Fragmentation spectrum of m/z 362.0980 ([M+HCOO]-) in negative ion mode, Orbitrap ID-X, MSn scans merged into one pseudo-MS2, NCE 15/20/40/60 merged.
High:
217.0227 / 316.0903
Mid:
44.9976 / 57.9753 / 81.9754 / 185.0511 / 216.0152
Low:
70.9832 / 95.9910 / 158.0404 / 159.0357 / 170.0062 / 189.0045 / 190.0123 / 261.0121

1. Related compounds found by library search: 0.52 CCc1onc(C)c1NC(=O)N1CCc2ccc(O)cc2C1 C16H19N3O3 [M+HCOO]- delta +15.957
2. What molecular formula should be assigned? C16H16FN3OS
3. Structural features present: amide; benzene ring; imidazole; thiazole; aryl fluoride
4. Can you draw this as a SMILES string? CC(C)(C)NC(=O)c1csc2nc(-c3ccc(F)cc3)cn12
